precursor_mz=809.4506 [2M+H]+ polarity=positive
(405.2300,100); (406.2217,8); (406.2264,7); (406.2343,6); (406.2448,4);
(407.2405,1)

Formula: C24H28N4O2
Instrument: Bruker timsTOF Pro 2
Collision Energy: 20 eV
Ccs: 282.1
